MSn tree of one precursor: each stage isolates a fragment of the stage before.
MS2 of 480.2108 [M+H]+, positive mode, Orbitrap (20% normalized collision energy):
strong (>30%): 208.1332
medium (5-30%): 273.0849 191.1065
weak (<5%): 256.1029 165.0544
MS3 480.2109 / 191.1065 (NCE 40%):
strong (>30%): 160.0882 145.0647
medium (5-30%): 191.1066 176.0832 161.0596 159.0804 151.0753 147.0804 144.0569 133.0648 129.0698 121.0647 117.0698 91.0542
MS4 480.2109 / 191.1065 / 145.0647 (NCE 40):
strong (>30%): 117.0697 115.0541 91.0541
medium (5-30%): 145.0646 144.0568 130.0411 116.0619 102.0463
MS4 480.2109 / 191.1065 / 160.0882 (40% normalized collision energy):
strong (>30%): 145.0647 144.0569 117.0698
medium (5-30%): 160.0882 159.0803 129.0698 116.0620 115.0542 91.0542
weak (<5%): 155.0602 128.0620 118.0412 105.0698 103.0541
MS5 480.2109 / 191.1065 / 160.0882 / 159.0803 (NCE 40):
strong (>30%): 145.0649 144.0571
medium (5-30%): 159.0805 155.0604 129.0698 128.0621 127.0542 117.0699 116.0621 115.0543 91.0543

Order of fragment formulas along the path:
C24H29F3N3O4+, minus C12H14F3N3O2 gives C12H15O2+, minus C2H6O gives C10H9O+
C24H29F3N3O4+, minus C12H14F3N3O2 gives C12H15O2+, minus CH3O gives C11H12O+, minus H gives C11H11O+
Proposed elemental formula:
C24H28F3N3O4
Enter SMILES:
COc1ccc(C2CCCN2C(=O)Nc2cc(C(F)(F)F)ccc2N2CCOCC2)cc1OC
